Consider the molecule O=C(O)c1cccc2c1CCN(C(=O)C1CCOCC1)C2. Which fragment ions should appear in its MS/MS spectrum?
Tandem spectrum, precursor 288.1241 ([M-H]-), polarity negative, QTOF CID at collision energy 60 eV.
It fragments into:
```text
103.0535   2% = C8H7-,
104.0487   5% = C7H6N-,
115.0549   4% = C9H7-,
116.0485   5% = C8H6N-,
117.0565   2%,
130.0655   100% = C9H8N-,
132.0823   19% = C9H10N-,
133.0654   35% = C9H9O-,
158.0569   2%,
196.0752   2% = C13H10NO-
```
CCS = 188.2
